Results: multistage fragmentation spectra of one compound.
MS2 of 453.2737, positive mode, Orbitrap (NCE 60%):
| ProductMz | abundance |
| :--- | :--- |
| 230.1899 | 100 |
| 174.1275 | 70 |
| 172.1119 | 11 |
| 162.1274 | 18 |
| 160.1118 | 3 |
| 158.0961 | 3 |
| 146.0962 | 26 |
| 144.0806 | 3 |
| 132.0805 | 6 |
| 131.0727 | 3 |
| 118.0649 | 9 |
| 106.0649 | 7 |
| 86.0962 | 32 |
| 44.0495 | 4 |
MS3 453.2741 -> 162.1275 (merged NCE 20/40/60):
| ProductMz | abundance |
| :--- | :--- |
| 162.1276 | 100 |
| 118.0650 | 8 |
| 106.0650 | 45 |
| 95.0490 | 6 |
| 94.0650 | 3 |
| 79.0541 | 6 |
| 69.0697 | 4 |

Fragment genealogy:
C27H37N2O4+ -(C16H21NO4)-> C11H16N+
1. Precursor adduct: [M+H]+
2. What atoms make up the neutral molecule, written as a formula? C27H36N2O4
3. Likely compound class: Piperidines / Phenylpiperidines
4. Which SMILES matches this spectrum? CCOc1cc(CC(=O)NC(CC(C)C)c2ccccc2N2CCCCC2)ccc1C(=O)O
5. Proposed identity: Repaglinide
